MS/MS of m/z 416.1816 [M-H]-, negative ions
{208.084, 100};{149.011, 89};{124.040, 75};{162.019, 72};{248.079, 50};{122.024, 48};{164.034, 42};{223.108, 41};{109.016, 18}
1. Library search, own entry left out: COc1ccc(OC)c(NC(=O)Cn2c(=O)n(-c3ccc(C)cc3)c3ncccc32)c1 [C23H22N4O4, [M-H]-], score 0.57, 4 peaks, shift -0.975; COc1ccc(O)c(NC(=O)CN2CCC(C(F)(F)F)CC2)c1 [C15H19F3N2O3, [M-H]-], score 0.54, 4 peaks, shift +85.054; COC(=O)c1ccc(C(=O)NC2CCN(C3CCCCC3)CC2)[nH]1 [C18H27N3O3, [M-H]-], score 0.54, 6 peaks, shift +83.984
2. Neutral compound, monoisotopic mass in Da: 417.1900
3. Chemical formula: C21H27N3O6
4. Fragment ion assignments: 248.079 C12H12N2O4-; 162.019 C8H4NO3-; 124.040 C6H6NO2-
5. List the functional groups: amide, methoxy, tertiary amine, benzene ring, pyridine, morpholine
6. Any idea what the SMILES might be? COc1ccc(NC(=O)Cn2cc(OC)c(=O)cc2CN2CCOCC2)cc1OC
7. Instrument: Orbitrap ID-X
8. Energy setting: NCE 60
